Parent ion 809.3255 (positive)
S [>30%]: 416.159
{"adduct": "[2M+Na]+", "formula": "C22H23N3O4", "precursor_ion": "C44H46N6NaO8+", "instrument": "Bruker timsTOF Pro 2", "collision_energy": "40 eV", "ccs": "267.2"}
